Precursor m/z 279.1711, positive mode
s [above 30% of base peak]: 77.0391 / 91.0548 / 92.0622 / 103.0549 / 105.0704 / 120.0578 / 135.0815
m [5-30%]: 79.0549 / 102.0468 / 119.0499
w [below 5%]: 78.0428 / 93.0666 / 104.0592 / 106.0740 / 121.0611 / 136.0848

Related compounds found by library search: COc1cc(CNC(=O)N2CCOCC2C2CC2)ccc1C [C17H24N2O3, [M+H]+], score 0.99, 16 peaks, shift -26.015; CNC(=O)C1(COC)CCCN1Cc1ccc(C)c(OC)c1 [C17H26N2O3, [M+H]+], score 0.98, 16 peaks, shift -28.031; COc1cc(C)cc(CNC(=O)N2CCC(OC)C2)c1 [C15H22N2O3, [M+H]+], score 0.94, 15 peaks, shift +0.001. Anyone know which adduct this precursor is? [M+H]+. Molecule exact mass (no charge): 278.1630. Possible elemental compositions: C15H22N2O3 (+2.8 ppm), C13H27O4P (-3.1 ppm), C13H19FN6 (-6.1 ppm); 13 CHNOPSFCl formulas within 10 ppm. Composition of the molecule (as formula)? C15H22N2O3. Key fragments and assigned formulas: 135.0815 C9H11O+; 120.0578 C8H8O+; 105.0704 C8H9+; 103.0549 C8H7+; 92.0622 C7H8+; 91.0548 C7H7+; 79.0549 C6H7+; 77.0391 C6H5+. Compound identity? (2R,3S)-4-[(3-methoxy-4-methylphenyl)methyl]-2-methylmorpholine-3-carboxamide. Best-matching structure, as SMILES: COc1cc(CN2CCOC(C)C2C(N)=O)ccc1C. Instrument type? Bruker timsTOF Pro 2. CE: 60 eV. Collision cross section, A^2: 165.8.
